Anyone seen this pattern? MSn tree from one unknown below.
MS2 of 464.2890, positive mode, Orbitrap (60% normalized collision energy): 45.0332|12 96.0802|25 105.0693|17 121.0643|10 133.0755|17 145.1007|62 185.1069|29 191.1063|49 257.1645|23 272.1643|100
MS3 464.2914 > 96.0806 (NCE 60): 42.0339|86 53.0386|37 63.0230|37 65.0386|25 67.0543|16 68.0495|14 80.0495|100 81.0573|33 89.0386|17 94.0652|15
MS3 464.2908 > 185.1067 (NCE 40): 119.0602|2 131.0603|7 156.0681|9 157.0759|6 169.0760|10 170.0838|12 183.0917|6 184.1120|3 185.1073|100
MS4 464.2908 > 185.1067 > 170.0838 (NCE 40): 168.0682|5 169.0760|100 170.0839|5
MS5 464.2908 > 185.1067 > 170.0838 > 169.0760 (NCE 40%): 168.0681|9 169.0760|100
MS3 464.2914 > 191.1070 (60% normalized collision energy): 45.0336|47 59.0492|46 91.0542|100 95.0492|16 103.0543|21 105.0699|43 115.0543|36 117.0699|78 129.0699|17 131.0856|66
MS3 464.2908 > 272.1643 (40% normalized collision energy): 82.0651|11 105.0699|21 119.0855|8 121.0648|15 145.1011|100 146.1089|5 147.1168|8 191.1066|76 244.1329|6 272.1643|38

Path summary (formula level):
C28H38N3O3+ -(C22H28N2O3)-> C6H10N+
C28H38N3O3+ -(C16H25NO3)-> C12H13N2+ -(CH3)-> C11H10N2+ -(H)-> C11H9N2+
C28H38N3O3+ -(C16H23N3O)-> C12H15O2+
C28H38N3O3+ -(C11H16N2O)-> C17H22NO2+
{"adduct": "[M+H]+", "formula": "C28H37N3O3", "class": "Benzimidazoles", "smiles": "CCOCCn1c(C2CCN(CCc3ccc(C(C)(C)C(=O)O)cc3)CC2)nc2ccccc21", "name": "Bilastine"}
